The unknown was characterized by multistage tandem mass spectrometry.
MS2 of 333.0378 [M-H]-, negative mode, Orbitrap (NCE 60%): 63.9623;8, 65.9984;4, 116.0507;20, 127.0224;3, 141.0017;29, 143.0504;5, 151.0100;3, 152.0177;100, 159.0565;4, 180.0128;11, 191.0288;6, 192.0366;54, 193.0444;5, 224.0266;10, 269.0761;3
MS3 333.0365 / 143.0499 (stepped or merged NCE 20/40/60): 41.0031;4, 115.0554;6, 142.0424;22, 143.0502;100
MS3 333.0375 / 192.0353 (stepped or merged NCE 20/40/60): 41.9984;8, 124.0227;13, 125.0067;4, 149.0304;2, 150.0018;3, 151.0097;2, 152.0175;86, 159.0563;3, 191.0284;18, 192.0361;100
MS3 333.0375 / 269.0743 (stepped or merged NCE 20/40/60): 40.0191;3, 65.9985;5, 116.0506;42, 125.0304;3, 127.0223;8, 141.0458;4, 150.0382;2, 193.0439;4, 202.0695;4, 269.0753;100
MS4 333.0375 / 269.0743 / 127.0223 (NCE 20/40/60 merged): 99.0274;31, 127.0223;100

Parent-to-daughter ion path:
C15H13N2O3S2-, minus C6H5O2S gives C9H8N2OS-
{"formula": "C15H14N2O3S2", "smiles": "Cc1sc2nc(CS(=O)(=O)c3ccccc3)[nH]c(=O)c2c1C"}
